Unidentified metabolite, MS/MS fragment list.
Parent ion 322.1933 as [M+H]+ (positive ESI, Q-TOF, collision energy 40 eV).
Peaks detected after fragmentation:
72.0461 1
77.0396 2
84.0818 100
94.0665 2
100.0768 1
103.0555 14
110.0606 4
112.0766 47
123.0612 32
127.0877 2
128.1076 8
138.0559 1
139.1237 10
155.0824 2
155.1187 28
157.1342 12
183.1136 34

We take [M+H]+, so the intact neutral weighs 322.1933 - 1.0073 = 321.1860 Da.
Within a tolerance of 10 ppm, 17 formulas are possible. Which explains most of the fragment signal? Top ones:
C14H25F2N3O3 -1.2 ppm, 54%
C17H24FN3O2 +2.4 ppm, 65%
C10H21F2N9O +7.2 ppm, 53%
C12H27N5O3S +8.0 ppm, 49%
C14H28FN3O2S -8.1 ppm, 54%
best_formula=C17H24FN3O2 ppm_error=+2.4 rdbe=7
Can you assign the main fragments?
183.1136 C9H15N2O2+, loss of C8H10FN
157.1342 C8H17N2O+, loss of C9H8FNO
155.1187 C8H15N2O+, loss of C9H10FNO
139.1237 C8H15N2+, loss of C9H10FNO2
128.1076 C7H14NO+, loss of C10H11FN2O
123.0612 C8H8F+, loss of C9H17N3O2
112.0766 C6H10NO+, loss of C11H15FN2O
84.0818 C5H10N+, loss of C12H15FN2O2; tetrahydropyridinium (piperidine type)
Structural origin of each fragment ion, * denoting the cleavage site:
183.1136 *C(=O)N1CCCC(C(=O)NCC)C1
157.1342 *N1CCCC(C(=O)NCC)C1
155.1187 *N1CCCC(C(=O)NCC)C1
123.0612 *C(C)c1cccc(F)c1
In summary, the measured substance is C(C)(NC(=O)N1CCCC(C(=O)NCC)C1)c1cccc(F)c1, of composition C17H24FN3O2.
